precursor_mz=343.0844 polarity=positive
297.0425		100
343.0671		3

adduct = [M+H]+
candidate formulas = C18H15ClN2O3 (0.0 ppm), C16H11FN4O4 (+2.0 ppm), C10H13F3N4O6 (-4.7 ppm); 49 CHNOPSFCl formulas within 5 ppm
formula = C18H15ClN2O3
fragments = 297.0425 C16H10ClN2O2+
rdbe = 12
smiles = CCOC(=O)c1c(N)c(C(=O)c2ccc(Cl)cc2)n2ccccc12
instrument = Orbitrap ID-X
collision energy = 30% (normalized)
